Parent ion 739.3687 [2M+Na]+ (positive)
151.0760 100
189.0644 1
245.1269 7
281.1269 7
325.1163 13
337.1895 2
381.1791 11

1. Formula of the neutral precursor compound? C20H26N2O4
2. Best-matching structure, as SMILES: COc1ccc(COC(=O)c2cc(C3CC3)n(C(C)(C)C)n2)cc1OC
3. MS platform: Bruker timsTOF Pro 2
4. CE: 60 eV
5. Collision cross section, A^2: 270.9
